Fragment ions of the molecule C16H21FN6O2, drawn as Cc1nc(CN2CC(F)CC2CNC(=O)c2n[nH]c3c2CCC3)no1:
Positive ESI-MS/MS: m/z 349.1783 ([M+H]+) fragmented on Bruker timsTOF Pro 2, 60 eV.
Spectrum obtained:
big peaks [> 30 %] at m/z 135.056.
mid-size peaks [5–30 %] at m/z 77.040 / 94.066 / 102.072 [C5H9FN+] / 114.072 [C6H9FN+].
small peaks [≤ 5 %] at m/z 80.051 / 82.066 [C5H8N+] / 236.120 [C12H15FN3O+].
CCS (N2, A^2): 182.5
